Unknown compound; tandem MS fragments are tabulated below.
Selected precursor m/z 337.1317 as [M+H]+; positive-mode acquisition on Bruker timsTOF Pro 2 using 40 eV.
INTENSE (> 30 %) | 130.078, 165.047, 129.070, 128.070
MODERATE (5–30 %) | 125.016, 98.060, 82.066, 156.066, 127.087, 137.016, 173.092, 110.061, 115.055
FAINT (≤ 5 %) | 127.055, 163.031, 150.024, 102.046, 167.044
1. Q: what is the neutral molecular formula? C17H21ClN2O3
2. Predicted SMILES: O=C(NC1(c2ccccc2Cl)CCC1)C1CCC(C(=O)O)NC1
